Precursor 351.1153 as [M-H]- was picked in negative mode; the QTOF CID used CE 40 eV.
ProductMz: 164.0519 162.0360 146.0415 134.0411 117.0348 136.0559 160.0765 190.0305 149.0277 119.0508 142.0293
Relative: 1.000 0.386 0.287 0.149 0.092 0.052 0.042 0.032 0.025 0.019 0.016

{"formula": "C20H17FN2O3", "smiles": "CC(NC(=O)C1CC(=O)Nc2cc(F)ccc21)c1cc2ccccc2o1", "name": "N-[1-(1-benzofuran-2-yl)ethyl]-7-fluoro-2-oxo-1,2,3,4-tetrahydroquinoline-4-carboxamide"}
